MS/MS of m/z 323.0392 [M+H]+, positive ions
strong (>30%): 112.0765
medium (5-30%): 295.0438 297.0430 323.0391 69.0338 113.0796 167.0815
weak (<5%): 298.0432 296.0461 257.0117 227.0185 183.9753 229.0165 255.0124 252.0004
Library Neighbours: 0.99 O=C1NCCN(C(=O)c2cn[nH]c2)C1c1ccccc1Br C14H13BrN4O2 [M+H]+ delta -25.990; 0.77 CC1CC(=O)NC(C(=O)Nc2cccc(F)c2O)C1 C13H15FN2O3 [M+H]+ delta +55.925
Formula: C14H15BrN2O2
Neutral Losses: CO (carbon monoxide) to 295.0438
Groups: amide, lactam, benzene ring, piperazine, aryl bromide
Smiles: O=C1NCCN(C(=O)C2CC2)C1c1ccccc1Br
Instrument: Bruker timsTOF Pro 2
Collision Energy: 20 eV
Ccs: 160.7
